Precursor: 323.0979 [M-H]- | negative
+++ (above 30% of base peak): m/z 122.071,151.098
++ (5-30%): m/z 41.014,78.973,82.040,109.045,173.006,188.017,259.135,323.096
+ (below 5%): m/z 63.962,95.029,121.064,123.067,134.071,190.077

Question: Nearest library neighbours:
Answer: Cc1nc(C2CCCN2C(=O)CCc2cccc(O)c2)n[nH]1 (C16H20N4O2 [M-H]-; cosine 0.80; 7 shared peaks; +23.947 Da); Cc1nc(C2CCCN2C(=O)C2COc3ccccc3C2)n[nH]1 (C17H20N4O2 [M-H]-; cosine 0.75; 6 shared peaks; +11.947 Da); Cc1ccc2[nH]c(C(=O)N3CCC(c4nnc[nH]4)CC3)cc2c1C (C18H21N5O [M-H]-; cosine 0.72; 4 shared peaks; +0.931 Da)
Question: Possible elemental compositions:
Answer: C18H22Cl2O (+1.3 ppm), C14H17FN4O2S (-1.4 ppm), C12H20O10 (-1.5 ppm), C14H23ClFO3P (-1.7 ppm), C9H17F5N4OS (+2.6 ppm); 30 CHNOPSFCl formulas within 5 ppm
Question: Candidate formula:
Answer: C14H17FN4O2S
Question: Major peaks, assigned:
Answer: 151.098 C7H11N4-, 122.071 C6H8N3-, 82.040 C3H4N3-
Question: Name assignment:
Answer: 3-{1-[(3-FLUOROPHENYL)METHANESULFONYL]PYRROLIDIN-2-YL}-5-METHYL-4H-1,2,4-TRIAZOLE
Question: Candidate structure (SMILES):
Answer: c1(F)cccc(CS(=O)(=O)N2CCCC2c2n[nH]c(C)n2)c1
Question: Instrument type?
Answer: Orbitrap ID-X
Question: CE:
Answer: stepped or merged NCE 20/30/60
